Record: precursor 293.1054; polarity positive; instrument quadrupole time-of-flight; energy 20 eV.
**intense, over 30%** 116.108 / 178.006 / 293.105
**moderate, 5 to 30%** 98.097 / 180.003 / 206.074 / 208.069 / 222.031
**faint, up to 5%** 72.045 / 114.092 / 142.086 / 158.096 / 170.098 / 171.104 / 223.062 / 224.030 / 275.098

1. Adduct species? [M+H]+
2. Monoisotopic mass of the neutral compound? 292.0979
3. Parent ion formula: C15H18ClN2O2+
4. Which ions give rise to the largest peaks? 178.006 C9H5ClNO+, 116.108 C6H14NO+, 98.097 C6H12N+
5. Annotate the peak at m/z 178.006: C9H5ClNO+
6. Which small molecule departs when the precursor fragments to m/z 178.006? C6H13NO
7. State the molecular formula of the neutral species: C15H17ClN2O2
8. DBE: 8
9. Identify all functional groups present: amide; benzene ring; indole; morpholine; aryl chloride
10. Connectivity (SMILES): CC1(C)CN(C(=O)c2[nH]c3ccccc3c2Cl)CCO1
